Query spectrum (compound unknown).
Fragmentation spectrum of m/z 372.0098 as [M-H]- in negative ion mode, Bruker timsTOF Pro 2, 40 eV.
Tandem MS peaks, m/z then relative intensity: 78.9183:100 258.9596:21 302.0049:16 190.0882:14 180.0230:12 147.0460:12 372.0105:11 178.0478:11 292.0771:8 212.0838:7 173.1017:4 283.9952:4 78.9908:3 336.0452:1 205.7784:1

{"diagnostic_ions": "78.9183 = bromide", "formula": "C14H16BrNO6", "groups": "carboxylic acid, amide, methoxy, benzene ring, morpholine, aryl bromide", "smiles": "COc1cc(C(=O)N2CCOC(C(=O)O)C2)cc(OC)c1Br"}
